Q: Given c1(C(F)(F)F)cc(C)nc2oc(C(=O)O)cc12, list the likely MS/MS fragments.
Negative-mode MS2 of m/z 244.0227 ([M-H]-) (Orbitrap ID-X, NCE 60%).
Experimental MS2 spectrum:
200.0321 155 C9H5F3NO-
180.0260 88 C9H4F2NO-
160.0198 107 C9H3FNO-
153.0151 33
152.0310 999 C8H4F2N-
140.0136 69 C9H2NO-
133.0090 47
132.0250 235
125.0203 51
112.0188 241 C8H2N-
105.0141 48
102.0344 328 C7H4N-
50.0032 36
41.9981 162
